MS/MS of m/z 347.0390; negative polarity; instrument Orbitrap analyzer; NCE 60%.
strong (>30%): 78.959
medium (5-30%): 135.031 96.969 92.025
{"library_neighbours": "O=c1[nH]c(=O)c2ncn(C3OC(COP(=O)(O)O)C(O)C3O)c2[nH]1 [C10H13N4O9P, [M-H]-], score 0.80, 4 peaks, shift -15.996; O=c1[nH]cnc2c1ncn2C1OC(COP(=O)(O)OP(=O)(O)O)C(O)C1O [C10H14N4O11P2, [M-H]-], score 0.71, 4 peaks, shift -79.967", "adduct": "[M-H]-", "neutral_mass": "348.0471", "formula": "C10H13N4O8P", "class": "Purine ribonucleotides", "np_class": "Carbohydrates; Nucleosides; Purine nucleos(t)ides", "groups": "alcohol, phosphate, imidazole, pyrimidine", "smiles": "O=c1nc[nH]c2c1ncn2C1OC(COP(=O)(O)O)C(O)C1O", "name": "IMP", "reported_from": "Homo sapiens, Caenorhabditis elegans, Escherichia coli"}
